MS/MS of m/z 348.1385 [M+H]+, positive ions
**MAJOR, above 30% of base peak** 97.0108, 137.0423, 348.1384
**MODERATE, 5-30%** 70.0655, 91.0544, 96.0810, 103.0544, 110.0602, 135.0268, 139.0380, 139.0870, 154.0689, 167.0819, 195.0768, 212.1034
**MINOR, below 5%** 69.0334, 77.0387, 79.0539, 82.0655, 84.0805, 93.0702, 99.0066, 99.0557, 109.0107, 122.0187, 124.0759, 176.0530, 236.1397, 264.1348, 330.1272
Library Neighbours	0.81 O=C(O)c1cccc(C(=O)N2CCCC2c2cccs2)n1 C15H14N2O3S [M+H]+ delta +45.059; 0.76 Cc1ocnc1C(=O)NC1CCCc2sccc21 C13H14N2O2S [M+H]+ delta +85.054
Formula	C17H21N3O3S
Smiles	CC1(C2CC2)NC(=O)N(CC(=O)N2CCCC2c2ccsc2)C1=O
Instrument	Bruker timsTOF Pro 2
Collision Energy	stepped 20/40/60 eV
Ccs	178.1
